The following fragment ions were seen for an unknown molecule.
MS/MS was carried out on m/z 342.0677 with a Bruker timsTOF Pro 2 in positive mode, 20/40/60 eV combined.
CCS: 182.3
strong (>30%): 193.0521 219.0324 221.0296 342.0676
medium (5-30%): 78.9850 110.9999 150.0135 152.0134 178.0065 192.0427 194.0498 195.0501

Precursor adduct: [M+H]+. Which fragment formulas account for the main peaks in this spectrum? 219.0324 C11H8ClN2O+; 193.0521 C10H10ClN2+; 178.0065 C7H4N3OS+; 110.9999 C6H4Cl+; 78.9850 CH3O2S+. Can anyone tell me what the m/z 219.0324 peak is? C11H8ClN2O+. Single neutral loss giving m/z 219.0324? C3H9NO2S. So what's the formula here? C14H16ClN3O3S. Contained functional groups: amide, benzene ring, pyrazole, aryl chloride. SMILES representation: Cc1nn(-c2ccc(Cl)cc2)cc1C(=O)NCCS(C)(=O)=O.
